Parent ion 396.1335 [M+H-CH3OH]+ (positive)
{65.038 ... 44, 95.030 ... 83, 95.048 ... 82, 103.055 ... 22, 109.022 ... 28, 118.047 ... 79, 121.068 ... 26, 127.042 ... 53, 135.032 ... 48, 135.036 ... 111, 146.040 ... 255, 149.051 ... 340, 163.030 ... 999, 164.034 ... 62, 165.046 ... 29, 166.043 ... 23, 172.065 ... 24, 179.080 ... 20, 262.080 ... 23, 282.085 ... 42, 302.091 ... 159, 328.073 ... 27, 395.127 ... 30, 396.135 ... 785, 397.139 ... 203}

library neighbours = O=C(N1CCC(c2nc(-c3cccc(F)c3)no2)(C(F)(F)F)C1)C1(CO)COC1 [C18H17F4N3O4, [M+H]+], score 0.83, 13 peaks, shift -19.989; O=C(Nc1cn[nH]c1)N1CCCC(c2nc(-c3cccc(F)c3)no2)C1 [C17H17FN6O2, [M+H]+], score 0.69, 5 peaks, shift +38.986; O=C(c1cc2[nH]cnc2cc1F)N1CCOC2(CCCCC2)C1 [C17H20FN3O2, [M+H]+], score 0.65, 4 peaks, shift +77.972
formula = C20H21F4N3O3
fragments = 395.127 C19H17F4N3O2+, 302.091 C13H12F4N3O+, 282.085 C13H11F3N3O+, 163.030 C8H4FN2O+, 149.051 C8H6FN2+, 118.047 C5H6F2N+, 95.048 C6H7O+, 65.038 C5H5+
smiles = COCC1(CC(=O)N2CCC(c3nc(-c4ccc(F)cc4)no3)(C(F)(F)F)C2)CC1
instrument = Bruker timsTOF Pro 2
collision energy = stepped 20/40/60 eV
ccs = 189.3
